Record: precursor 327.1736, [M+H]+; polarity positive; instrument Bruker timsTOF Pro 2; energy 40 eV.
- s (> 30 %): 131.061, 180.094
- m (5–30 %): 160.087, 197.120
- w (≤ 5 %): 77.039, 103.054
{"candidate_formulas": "C17H19FN6 (+2.5 ppm), C17H27O4P (+5.0 ppm), C21H23FO2 (-5.8 ppm); 38 CHNOPSFCl formulas within 10 ppm", "formula": "C17H19FN6", "precursor_ion": "C17H20FN6+", "fragments": "180.094 C9H11FN3+; 160.087 C9H10N3+; 131.061 C8H7N2+", "smiles": "FC1CC(CNCc2cccc3cn[nH]c23)N(c2cccnn2)C1"}
